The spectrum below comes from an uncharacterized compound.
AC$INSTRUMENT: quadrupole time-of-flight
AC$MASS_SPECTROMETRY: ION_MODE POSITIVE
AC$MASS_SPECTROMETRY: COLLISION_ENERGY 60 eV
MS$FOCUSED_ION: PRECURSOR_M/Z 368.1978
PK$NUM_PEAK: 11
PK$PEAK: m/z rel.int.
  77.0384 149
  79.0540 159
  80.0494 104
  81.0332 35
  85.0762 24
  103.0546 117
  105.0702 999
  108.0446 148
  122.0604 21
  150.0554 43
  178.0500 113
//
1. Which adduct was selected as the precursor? [M+H]+
2. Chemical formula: C21H25N3O3
3. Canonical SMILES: CC(=O)Nc1ccc(O)c(C(=O)N2CCN(Cc3cccc(C)c3)CC2)c1
